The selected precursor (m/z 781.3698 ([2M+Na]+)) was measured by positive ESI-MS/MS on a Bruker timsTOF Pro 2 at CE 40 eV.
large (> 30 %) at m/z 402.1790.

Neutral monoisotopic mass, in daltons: 379.1896
Deduce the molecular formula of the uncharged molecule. C22H25N3O3
Q: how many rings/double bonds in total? 12
